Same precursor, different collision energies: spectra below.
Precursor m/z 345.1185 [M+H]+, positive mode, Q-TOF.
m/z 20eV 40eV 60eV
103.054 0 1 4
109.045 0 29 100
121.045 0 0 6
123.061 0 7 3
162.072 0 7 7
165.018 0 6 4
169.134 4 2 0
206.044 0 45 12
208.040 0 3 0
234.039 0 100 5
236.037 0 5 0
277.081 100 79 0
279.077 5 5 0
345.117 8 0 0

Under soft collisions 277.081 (C14H14FN2OS+) leads; under hard collisions 109.045 (C7H6F+) leads.
List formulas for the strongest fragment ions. 277.081 C14H14FN2OS+, 234.039 C12H9FNOS+, 206.044 C11H9FNS+, 109.045 C7H6F+. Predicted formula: C17H17FN4OS. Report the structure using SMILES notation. Cc1nc(Cc2ccc(F)cc2)sc1C(=O)NCCn1ccnc1.
